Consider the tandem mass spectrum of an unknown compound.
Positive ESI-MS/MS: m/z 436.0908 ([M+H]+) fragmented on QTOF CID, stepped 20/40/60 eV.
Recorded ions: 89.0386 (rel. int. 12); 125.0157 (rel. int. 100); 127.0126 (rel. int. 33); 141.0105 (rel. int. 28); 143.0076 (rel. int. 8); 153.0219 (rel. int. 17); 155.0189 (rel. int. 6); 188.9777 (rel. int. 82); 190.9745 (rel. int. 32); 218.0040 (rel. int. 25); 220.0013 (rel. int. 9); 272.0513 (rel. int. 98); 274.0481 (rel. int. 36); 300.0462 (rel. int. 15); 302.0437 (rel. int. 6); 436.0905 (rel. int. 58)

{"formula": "C20H19ClFN3O3S", "smiles": "Cc1ccc(S(=O)(=O)N2CCCC(c3nc(-c4ccc(F)cc4)no3)C2)c(Cl)c1"}
